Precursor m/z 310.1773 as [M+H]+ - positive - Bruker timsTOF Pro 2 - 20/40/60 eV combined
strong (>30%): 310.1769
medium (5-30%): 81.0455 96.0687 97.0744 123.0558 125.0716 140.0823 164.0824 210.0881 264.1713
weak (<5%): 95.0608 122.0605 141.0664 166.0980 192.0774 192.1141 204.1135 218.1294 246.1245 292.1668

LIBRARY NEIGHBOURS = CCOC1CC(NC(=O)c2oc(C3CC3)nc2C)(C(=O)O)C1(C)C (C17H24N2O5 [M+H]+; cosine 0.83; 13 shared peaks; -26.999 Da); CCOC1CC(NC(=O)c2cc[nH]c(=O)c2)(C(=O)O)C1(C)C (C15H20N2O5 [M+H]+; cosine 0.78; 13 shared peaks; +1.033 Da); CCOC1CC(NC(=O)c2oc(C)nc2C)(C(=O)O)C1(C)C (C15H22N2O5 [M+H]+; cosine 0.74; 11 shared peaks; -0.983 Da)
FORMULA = C15H23N3O4
SMILES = CCOC1CC(NC(=O)c2cc(C)nn2C)(C(=O)O)C1(C)C
